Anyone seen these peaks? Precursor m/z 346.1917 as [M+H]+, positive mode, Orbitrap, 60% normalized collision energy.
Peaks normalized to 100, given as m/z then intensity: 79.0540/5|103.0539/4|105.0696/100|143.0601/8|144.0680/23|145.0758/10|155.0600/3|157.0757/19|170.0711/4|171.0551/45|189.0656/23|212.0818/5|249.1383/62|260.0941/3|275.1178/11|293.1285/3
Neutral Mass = 345.1841
Precursor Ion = C22H24N3O+
Fragments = 275.1178 C18H15N2O+; 249.1383 C17H17N2+; 171.0551 C10H7N2O+; 157.0757 C10H9N2+; 145.0758 C9H9N2+; 144.0680 C9H8N2+; 143.0601 C9H7N2+; 105.0696 C8H9+
Formula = C22H23N3O
Rdbe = 13
Groups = amide; benzene ring; pyridine
Name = N-(CYCLOPROPYLMETHYL)-1-[(2-METHYLPHENYL)METHYL]-4-(PYRIDIN-4-YL)-1H-PYRROLE-2-CARBOXAMIDE
Smiles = Cc1ccccc1Cn1cc(-c2ccncc2)cc1C(=O)NCC1CC1
